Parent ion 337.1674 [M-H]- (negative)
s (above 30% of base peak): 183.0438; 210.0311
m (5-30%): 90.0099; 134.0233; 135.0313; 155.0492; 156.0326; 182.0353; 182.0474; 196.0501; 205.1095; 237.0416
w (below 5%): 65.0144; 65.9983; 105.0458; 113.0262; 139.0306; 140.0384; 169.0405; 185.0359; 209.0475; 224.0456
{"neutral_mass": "338.1743", "formula": "C19H22N4O2", "fragments": "237.0416 C12H5N4O2-; 210.0311 C11H4N3O2-; 182.0353 C10H4N3O-", "smiles": "c1(=O)nc2c(C(=O)N(CCC(C)C)C3CC3)c[nH]n2c2ccccc12", "instrument": "Bruker timsTOF Pro 2", "collision_energy": "60 eV", "ccs": "182.4"}
